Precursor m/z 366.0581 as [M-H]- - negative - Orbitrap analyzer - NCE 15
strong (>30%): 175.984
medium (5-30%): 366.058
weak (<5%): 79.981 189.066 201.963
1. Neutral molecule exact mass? 367.0660
2. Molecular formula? C15H17N3O4S2
3. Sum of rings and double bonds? 9
4. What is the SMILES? CCNC(=O)c1ccc(NC(=O)Cc2ccc(S(N)(=O)=O)s2)cc1
